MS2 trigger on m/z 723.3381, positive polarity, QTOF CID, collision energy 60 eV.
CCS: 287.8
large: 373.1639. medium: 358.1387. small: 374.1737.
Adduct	[2M+Na]+
Formula	C20H22N4O2
Fragments	373.1639 C20H22N4NaO2+
Rdbe	12
